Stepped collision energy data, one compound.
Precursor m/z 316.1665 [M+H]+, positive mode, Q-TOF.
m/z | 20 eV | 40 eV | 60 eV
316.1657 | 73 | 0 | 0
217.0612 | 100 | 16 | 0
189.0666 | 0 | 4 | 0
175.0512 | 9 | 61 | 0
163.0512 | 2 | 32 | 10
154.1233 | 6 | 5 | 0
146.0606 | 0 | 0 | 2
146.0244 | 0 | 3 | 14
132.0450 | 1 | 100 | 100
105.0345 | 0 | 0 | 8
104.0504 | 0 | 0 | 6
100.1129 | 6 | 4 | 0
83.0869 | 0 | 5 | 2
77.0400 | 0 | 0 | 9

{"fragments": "217.0612 C11H9N2O3+, 175.0512 C9H7N2O2+, 163.0512 C8H7N2O2+, 146.0244 C8H4NO2+", "formula": "C17H21N3O3", "smiles": "CC1(C)CCCN1C(=O)CCn1c(=O)[nH]c(=O)c2ccccc21"}
